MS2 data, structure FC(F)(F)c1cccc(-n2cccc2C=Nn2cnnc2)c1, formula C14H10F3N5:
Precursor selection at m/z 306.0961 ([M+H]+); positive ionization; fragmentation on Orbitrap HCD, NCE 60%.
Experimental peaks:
70.0399  16
109.0447  9
141.0572  7
159.0416  9
168.0681  100
183.0416  8
190.0463  11
197.0509  9
210.0526  7
217.0573  38
236.0555  18
237.0634  29
